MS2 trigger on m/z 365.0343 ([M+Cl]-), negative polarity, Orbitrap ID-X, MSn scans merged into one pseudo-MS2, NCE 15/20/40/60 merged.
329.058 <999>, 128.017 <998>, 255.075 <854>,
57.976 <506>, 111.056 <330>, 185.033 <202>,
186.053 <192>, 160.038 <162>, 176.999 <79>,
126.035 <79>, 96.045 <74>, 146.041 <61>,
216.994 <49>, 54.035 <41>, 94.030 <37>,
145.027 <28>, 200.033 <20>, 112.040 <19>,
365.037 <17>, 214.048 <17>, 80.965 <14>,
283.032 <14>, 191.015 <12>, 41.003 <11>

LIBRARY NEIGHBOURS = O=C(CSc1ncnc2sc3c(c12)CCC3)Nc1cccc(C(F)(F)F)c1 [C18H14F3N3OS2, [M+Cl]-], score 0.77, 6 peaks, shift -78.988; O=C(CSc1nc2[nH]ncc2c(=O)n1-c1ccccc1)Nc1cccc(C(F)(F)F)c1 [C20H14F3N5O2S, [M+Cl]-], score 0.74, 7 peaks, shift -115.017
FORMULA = C14H13F3N2O2S
PRECURSOR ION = C14H13ClF3N2O2S-
RDBE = 8
SMILES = Cc1nc(SCC(=O)Nc2cccc(C(F)(F)F)c2)oc1C
NAME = 2-[(4,5-dimethyl-1,3-oxazol-2-yl)sulfanyl]-N-[3-(trifluoromethyl)phenyl]acetamide
